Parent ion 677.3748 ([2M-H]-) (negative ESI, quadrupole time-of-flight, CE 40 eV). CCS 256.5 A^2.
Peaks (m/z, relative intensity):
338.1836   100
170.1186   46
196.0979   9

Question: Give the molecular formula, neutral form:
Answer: C15H25N5O4
Question: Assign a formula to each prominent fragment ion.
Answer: 338.1836 C15H24N5O4-; 196.0979 C10H14NO3-; 170.1186 C9H16NO2-
Question: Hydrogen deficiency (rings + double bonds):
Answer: 6
Question: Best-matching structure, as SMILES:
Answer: CC(NC(=O)NCc1nc(N(C)C)no1)C1CC(C(=O)O)C1(C)C
